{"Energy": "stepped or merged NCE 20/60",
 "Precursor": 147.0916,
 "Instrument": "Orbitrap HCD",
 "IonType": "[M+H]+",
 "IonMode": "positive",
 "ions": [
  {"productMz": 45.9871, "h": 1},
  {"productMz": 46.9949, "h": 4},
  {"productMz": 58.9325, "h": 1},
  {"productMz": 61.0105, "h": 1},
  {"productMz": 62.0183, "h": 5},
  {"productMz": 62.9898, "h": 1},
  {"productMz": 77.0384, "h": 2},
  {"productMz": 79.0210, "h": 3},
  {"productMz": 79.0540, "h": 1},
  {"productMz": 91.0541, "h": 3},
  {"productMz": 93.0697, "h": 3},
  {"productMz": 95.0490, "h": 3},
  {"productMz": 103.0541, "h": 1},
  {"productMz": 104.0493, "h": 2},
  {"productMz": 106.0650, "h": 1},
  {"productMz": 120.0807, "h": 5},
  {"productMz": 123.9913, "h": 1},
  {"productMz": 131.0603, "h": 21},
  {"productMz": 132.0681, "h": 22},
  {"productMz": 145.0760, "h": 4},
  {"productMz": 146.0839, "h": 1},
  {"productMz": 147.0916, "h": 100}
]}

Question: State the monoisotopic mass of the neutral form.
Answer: 146.0844
Question: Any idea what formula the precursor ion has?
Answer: C9H11N2+
Question: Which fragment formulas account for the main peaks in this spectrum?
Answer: 132.0681 C8H8N2+, 131.0603 C8H7N2+
Question: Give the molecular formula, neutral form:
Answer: C9H10N2
Question: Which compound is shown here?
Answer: 5,6-Dimethylbenzimidazole
Question: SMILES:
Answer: Cc1cc2nc[nH]c2cc1C
